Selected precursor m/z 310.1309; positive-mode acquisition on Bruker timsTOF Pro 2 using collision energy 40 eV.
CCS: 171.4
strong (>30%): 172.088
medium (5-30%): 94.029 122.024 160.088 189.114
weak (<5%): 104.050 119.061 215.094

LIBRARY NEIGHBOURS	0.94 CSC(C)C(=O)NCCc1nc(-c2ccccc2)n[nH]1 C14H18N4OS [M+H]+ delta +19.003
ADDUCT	[M+H]+
FORMULA	C16H15N5O2
PRECURSOR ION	C16H16N5O2+
SMILES	O=C(NCCc1nc(-c2ccccc2)n[nH]1)c1ncccc1O
NAME	3-hydroxy-N-[2-(3-phenyl-1H-1,2,4-triazol-5-yl)ethyl]pyridine-2-carboxamide
